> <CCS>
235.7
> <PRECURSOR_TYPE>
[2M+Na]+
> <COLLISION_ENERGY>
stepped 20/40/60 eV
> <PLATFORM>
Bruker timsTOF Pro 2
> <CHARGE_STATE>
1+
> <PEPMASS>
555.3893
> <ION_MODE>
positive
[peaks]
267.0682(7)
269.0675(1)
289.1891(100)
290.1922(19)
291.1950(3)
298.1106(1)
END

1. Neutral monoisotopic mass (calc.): 266.1994
2. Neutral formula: C15H26N2O2
